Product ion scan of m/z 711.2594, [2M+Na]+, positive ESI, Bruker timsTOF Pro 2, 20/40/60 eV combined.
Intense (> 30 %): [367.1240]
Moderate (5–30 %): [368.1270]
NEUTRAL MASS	344.1348
FORMULA	C16H19F3N2O3
RDBE	7
